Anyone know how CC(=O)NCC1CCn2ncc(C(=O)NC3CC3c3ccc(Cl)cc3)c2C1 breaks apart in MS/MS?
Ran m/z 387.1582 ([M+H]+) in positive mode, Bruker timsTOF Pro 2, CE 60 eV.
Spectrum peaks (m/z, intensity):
m/z 161.072 1000 / 202.098 800 C11H12N3O+ / 145.077 149 C9H9N2+ / 173.072 115 C10H9N2O+ / 133.077 111 C8H9N2+ / 174.068 106 / 106.066 93 C7H8N+ / 131.061 75 C8H7N2+
CCS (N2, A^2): 198.7
